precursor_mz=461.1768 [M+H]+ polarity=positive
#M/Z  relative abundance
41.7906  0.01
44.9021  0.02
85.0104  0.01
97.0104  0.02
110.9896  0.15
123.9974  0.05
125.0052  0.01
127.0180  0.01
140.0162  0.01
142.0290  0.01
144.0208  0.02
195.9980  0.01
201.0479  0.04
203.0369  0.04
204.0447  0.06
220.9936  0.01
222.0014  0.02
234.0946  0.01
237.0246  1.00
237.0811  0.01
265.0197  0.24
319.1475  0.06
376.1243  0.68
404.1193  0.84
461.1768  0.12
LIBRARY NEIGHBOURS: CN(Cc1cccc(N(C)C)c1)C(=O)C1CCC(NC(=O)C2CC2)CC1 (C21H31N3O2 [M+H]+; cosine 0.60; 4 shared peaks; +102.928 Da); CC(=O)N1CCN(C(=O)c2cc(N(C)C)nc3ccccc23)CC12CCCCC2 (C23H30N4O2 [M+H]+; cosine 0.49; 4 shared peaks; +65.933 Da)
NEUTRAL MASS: 460.1700
CANDIDATE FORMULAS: C18H30Cl2N8S (+0.9 ppm), C23H29ClN4O2S (-1.0 ppm), C28H28O4S (-2.8 ppm); 133 CHNOPSFCl formulas within 5 ppm
FORMULA: C23H29ClN4O2S
FRAGMENTS: 404.1193 C20H23ClN3O2S+, 376.1243 C19H23ClN3OS+, 265.0197 C12H10ClN2OS+, 237.0246 C11H10ClN2S+, 110.9896 C5H3OS+
GROUPS: amide, pyridine, thiophene, aryl chloride
SMILES: Cc1ncc(Cl)cc1NCc1ccc(C(=O)NC(CC2CCCC2)C(=O)NC2CC2)s1
INSTRUMENT: Orbitrap ID-X, MSn scans merged into one pseudo-MS2
COLLISION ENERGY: stepped or merged NCE 15/20/40/60
